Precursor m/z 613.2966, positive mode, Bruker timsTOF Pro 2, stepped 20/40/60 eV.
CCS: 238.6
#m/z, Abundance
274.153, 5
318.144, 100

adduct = [2M+Na]+
neutral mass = 295.1532
formula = C14H21N3O4
precursor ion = C28H42N6NaO8+
name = 3-[2-(3-cyclobutoxypiperidin-1-yl)-2-oxoethyl]-5-methyl-2,3-dihydro-1,3,4-oxadiazol-2-one
smiles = Cc1nn(CC(=O)N2CCCC(OC3CCC3)C2)c(=O)o1
